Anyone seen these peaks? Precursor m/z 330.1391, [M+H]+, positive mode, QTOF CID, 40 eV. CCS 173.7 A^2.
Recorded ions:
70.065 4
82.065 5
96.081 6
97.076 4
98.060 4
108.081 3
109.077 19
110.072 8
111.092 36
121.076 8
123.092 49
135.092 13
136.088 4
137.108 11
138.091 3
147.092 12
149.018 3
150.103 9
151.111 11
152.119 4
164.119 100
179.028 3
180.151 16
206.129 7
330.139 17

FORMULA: C16H19N5OS
SMILES: Cc1nc2n(c1C)CCN(CCC(=O)Nc1sccc1C#N)C2
